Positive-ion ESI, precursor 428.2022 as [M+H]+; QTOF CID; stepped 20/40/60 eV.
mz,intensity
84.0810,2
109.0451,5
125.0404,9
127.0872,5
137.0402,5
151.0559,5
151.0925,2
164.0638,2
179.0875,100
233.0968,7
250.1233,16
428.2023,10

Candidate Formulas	C21H34NO4PS (+0.7 ppm), C20H30FN3O4S (+1.9 ppm), C18H32F3N3OS2 (+2.4 ppm), C14H28F2N7O4P (+9.5 ppm); 117 CHNOPSFCl formulas within 10 ppm
Formula	C20H30FN3O4S
Smiles	CCN(C1CCN(C(=O)NC2CC(C)(C)Oc3cc(F)ccc32)CC1)S(C)(=O)=O
